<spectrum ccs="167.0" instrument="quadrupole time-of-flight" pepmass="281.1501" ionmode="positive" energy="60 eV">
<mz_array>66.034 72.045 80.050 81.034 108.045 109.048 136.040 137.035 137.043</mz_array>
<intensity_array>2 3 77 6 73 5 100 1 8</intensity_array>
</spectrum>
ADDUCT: [M+H]+
NEUTRAL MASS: 280.1423
FORMULA: C14H20N2O4
GROUPS: ester, amide, pyridine
NAME: 1-(tert-butylcarbamoyl)ethyl 6-methyl-2-oxo-1,2-dihydropyridine-3-carboxylate
SMILES: Cc1ccc(C(=O)OC(C)C(=O)NC(C)(C)C)c(=O)[nH]1
